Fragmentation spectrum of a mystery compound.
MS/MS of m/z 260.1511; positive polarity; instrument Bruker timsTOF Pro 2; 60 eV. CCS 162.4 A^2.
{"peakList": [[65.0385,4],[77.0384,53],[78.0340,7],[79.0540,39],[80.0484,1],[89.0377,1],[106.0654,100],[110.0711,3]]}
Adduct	[M+H]+
Precursor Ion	C13H18N5O+
Formula	C13H17N5O
Groups	urea; pyridine; pyrazole
Smiles	CCn1cc(NC(=O)NCc2ncccc2C)cn1
